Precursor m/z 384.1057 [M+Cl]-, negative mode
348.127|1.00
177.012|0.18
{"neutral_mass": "349.1361", "formula": "C19H19N5S", "instrument": "Orbitrap ID-X", "collision_energy": "NCE 20"}
